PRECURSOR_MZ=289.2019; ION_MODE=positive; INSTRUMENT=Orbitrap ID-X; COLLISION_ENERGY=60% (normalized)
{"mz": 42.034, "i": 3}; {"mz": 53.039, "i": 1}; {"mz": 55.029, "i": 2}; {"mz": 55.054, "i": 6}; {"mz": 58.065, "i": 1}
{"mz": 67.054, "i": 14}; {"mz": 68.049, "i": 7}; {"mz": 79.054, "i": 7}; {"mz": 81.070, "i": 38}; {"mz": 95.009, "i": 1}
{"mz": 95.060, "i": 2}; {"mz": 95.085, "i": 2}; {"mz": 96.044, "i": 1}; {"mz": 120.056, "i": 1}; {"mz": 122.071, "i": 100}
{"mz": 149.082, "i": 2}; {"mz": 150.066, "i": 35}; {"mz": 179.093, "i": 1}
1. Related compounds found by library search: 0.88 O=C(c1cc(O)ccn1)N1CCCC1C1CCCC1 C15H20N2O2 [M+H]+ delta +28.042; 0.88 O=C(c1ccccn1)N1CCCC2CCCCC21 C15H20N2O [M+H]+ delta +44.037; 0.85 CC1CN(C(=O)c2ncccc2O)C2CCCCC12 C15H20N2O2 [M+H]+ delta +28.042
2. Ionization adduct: [M+H]+
3. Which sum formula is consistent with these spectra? C16H24N4O
4. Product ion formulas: 150.066 C7H8N3O+, 122.071 C6H8N3+, 81.070 C6H9+, 79.054 C6H7+, 68.049 C4H6N+, 67.054 C5H7+, 55.054 C4H7+, 42.034 C2H4N+
5. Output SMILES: O=C(NC1CC1C1CCCCC1)C1CCCn2ncnc21
